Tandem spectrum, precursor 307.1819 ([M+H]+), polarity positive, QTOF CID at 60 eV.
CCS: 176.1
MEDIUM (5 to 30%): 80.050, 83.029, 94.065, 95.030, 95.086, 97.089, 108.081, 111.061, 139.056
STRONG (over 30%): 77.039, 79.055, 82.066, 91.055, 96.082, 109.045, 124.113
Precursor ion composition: C17H24FN2O2+. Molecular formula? C17H23FN2O2. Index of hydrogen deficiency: 7. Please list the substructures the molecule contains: amide, primary amine, benzene ring, piperidine, aryl fluoride. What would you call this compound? 2-(2-fluoro-5-methylphenoxy)-1-[(2r,4s)-2-amino-5-azaspiro[3.5]nonan-5-yl]ethan-1-one. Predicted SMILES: C1C(N)CC12CCCCN2C(=O)COc1cc(C)ccc1F.
